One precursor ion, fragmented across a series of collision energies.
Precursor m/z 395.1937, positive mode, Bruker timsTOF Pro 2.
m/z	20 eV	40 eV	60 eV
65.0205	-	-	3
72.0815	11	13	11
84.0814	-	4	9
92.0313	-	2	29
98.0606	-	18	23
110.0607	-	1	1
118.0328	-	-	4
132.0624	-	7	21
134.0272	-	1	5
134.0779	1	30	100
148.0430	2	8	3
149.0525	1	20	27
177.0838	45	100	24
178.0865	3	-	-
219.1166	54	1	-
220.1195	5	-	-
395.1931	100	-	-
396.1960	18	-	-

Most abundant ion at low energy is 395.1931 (C16H29F2N4O3S+); at high energy it is 134.0779 (C6H10F2N+).
- Ion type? [M+H]+
- Formula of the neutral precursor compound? C16H28F2N4O3S
- What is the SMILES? O=C(NC1CCN(CC(F)F)C1)N1CCC(S(=O)(=O)N2CCCC2)CC1
- Name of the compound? N-[1-(2,2-difluoroethyl)pyrrolidin-3-yl]-4-(pyrrolidine-1-sulfonyl)piperidine-1-carboxamide
